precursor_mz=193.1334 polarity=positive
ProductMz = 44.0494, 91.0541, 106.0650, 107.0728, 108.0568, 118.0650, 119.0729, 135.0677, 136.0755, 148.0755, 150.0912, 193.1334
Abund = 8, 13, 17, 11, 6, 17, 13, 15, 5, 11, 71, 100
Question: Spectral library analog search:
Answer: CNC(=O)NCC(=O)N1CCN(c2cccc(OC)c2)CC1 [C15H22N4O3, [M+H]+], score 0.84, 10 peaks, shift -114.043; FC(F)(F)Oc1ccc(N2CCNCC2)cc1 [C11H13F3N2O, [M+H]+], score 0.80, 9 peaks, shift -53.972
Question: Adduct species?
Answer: [M+H]+
Question: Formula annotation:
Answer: C11H16N2O
Question: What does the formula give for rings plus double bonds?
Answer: 5
Question: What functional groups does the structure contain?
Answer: methoxy; secondary amine; aniline nitrogen; benzene ring; piperazine
Question: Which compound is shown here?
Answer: 1-(3-Methoxyphenyl)piperazine
Question: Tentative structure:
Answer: COc1cccc(N2CCNCC2)c1
Question: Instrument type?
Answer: Orbitrap ID-X, MSn scans merged into one pseudo-MS2
Question: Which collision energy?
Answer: NCE 20/40/45/60 merged
